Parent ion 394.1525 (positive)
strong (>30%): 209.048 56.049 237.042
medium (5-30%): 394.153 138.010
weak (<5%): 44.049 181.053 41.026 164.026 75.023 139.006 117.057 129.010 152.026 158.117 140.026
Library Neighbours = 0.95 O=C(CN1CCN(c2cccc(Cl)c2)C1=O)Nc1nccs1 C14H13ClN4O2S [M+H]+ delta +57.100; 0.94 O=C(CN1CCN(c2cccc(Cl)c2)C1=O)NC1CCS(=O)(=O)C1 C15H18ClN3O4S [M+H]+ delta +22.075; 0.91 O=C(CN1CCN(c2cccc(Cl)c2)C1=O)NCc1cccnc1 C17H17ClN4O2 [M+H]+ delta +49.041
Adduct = [M+H]+
Formula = C19H24ClN3O4
Smiles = CCOC(=O)C1CCCN(C(=O)CN2CCN(c3cccc(Cl)c3)C2=O)C1
Instrument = Orbitrap ID-X, MSn scans merged into one pseudo-MS2
Collision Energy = stepped or merged NCE 20/30/40/60
